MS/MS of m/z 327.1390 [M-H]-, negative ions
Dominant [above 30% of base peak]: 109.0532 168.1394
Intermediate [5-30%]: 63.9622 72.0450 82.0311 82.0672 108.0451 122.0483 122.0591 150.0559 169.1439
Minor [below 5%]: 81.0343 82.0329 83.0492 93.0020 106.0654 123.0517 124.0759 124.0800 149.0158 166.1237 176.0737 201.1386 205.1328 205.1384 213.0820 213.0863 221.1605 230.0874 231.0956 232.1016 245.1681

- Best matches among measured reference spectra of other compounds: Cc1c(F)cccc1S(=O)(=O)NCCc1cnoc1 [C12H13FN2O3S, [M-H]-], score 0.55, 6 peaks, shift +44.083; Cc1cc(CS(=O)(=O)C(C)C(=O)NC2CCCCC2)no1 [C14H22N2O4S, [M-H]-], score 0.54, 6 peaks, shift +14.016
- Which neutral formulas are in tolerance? C15H24N2O4S (+1.8 ppm), C9H25N6O3PS (+5.0 ppm), C16H25FN2S2 (+6.0 ppm); 50 CHNOPSFCl formulas within 10 ppm
- What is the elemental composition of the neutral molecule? C15H24N2O4S
- Give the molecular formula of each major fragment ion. 168.1394 C10H18NO-, 109.0532 C6H7NO-, 82.0672 C5H8N-
- Output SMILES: Cc1cc(CS(=O)(=O)C(C)C(=O)NCC2CCCCC2)no1
- Identify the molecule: N-(cyclohexylmethyl)-2-[(5-methyl-1,2-oxazol-3-yl)methanesulfonyl]propanamide
- Which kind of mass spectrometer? Bruker timsTOF Pro 2
- Collision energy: 40 eV
- Collision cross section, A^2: 178.9
